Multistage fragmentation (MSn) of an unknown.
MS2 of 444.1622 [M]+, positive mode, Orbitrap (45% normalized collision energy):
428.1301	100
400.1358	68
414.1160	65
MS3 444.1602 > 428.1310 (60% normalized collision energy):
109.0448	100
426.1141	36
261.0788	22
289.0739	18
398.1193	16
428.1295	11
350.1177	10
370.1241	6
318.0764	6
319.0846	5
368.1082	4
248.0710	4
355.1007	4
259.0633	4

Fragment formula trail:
C27H23FNO4+ -(CH4)-> C26H19FNO4+
State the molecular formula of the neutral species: C27H23FNO4+. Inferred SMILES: COc1ccc2c(Cc3ccccc3F)c3[n+](cc2c1OC)CCc1cc2c(cc1-3)OCO2.
